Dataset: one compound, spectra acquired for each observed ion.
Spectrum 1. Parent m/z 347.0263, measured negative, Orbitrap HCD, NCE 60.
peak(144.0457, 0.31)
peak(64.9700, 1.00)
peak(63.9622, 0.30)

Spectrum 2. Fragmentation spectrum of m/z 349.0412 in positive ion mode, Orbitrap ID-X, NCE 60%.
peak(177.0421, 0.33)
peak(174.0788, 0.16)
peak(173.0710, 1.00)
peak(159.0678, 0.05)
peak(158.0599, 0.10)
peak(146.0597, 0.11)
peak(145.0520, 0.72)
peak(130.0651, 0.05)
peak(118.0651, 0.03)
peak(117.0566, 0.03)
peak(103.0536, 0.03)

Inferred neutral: 348.0336 from 347.0263 as [M-H]-, 348.0339 from 349.0412 as [M+H]+
{"formula": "C16H13ClN2O3S", "fragments": "from the [M-H]- precursor, 144.0457 C9H6NO-; 64.9700 HO2S-; 63.9622 O2S-", "smiles": "O=S(=O)(NCc1cncc(-c2ccco2)c1)c1ccccc1Cl"}
